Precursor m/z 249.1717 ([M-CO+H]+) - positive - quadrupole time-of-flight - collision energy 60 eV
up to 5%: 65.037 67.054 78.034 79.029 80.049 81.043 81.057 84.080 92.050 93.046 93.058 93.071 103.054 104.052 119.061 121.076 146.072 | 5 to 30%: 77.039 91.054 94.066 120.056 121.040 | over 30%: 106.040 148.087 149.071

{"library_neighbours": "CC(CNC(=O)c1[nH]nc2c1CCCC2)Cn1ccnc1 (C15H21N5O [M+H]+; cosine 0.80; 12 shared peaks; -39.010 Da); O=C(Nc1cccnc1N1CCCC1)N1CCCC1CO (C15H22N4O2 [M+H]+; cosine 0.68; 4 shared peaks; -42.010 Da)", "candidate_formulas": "C14H20N4O2 (+2.6 ppm), C9H20F4N4O (+7.3 ppm), C13H24O6 (+7.4 ppm); 9 CHNOPSFCl formulas within 10 ppm", "formula": "C14H20N4O2", "rdbe": "7", "smiles": "C1CN(C(=O)c2[nH]nc3c2CCCC3)C(C)(C)C(=O)N1", "name": "3,3-dimethyl-4-(4,5,6,7-tetrahydro-2H-indazole-3-carbonyl)piperazin-2-one"}
